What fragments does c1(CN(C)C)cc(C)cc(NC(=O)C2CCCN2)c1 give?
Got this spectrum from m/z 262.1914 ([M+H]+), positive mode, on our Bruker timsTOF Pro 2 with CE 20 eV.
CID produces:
189.1392 100 C12H17N2+
262.1916 92 C15H24N3O+
217.1337 87 C13H17N2O+
165.1387 40 C10H17N2+
122.0966 31 C8H12N+
70.0656 18 C4H8N+
68.0498 13 C4H6N+
120.0805 9 C8H10N+
199.1241 3 C13H15N2+
146.0946 2 C10H12N+
202.1128 2
Ion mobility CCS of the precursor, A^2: 171.1
